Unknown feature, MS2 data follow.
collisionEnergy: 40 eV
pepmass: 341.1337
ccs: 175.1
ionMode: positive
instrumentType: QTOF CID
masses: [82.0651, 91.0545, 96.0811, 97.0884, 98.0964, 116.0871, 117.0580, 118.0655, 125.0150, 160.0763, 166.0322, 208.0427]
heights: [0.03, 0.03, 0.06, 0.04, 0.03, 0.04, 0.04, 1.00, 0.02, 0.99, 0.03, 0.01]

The [M+H]+ assignment implies a neutral mass of 341.1337 - 1.0073 = 340.1264 Da.
Taking C16H21FN2O3S from the 70 candidates at 10 ppm (+2.2 ppm error, RDBE 7).
Diagnostic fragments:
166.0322 C8H8NOS+, loss of C8H14FNO2
118.0655 C8H8N+, loss of C8H14FNO3S
116.0871 C6H11FN+, loss of C10H11NO3S
97.0884 C6H11N+, loss of C10H11FNO3S
96.0811 C6H10N+, loss of C10H12FNO3S
91.0545 C7H7+, loss of C9H15FN2O3S; benzyl/tropylium
Assign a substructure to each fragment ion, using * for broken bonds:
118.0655 *c1ccc2c(c1)N(*)CC2
116.0871 *N1CCCC(C)(F)C1
97.0884 *N1CCCC(*)(C)C1
96.0811 *N1CCCC(*)(C)C1
What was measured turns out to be CC(=O)N1CCc2ccc(S(=O)(=O)N3CCCC(C)(F)C3)cc21, i.e. C16H21FN2O3S.
